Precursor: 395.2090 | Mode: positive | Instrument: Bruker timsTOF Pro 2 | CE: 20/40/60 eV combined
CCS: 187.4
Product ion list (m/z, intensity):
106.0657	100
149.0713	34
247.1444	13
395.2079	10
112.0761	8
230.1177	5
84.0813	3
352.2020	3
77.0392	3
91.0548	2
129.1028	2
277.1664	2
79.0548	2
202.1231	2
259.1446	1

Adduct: [M+H]+
Formula: C22H26N4O3
Groups: amide; urea; benzene ring; piperidine
Name: N-{[4-(carbamoylamino)phenyl]methyl}-1-(2-phenylacetyl)piperidine-3-carboxamide
Smiles: NC(=O)Nc1ccc(CNC(=O)C2CCCN(C(=O)Cc3ccccc3)C2)cc1
